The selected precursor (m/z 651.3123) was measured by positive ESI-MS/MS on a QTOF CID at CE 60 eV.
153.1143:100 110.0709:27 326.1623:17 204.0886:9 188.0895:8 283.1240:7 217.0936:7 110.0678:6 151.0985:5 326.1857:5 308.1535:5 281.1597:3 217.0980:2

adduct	[2M+H]+
formula	C17H19N5O2
fragments	326.1623 C17H20N5O2+; 308.1535 C17H18N5O+; 204.0886 C9H10N5O+; 153.1143 C7H13N4+; 151.0985 C7H11N4+; 110.0709 C5H8N3+
groups	amide, lactam, benzene ring
smiles	CN(Cc1nnc2n1CCC2)C(=O)C1CC(=O)Nc2ccccc21
